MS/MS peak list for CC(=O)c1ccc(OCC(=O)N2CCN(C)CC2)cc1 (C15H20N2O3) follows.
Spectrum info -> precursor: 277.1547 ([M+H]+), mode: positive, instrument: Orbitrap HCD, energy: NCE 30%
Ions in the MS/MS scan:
mz = { 44.0495, 56.0494, 57.0572, 58.0650, 69.0572, 70.0650, 83.0729, 98.0838, 99.0677, 99.0916, 101.1072, 111.0678, 113.1072, 149.0597, 191.0941, 192.1019, 234.1126, 235.1445, 246.1127, 277.1546 };
h = { 4, 4, 35, 14, 4, 26, 5, 5, 66, 27, 62, 6, 15, 13, 8, 29, 78, 3, 8, 100 };
ann = ["C2H6N+", "C3H6N+", "C3H7N+", "C3H8N+", "C4H7N+", "C4H8N+", "C5H9N+", "C5H10N2+", "C5H9NO+", "C5H11N2+", "C5H13N2+", "C6H9NO+", "C6H13N2+", "C9H9O2+", "C11H13NO2+", "C11H14NO2+", "C13H16NO3+", "C13H19N2O2+", "C14H16NO3+", "C15H21N2O3+"]
